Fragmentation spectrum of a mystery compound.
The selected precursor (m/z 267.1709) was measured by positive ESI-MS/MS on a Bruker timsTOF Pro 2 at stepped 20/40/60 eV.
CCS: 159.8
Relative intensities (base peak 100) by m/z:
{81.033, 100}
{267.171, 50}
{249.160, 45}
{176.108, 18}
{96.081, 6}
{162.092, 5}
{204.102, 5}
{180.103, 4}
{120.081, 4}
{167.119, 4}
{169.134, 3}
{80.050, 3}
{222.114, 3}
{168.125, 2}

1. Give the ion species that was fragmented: [M+H]+
2. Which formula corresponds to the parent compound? C14H22N2O3
3. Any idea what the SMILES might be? CN(C)C(=O)CC1(O)CCCN(Cc2ccco2)C1
